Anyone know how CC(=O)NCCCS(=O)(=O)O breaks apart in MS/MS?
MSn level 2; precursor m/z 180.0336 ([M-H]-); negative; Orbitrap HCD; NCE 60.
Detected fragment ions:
strong (>30%): 79.9566
medium (5-30%): 80.9645 [HO3S-]
weak (<5%): 58.0292 [C2H4NO-]
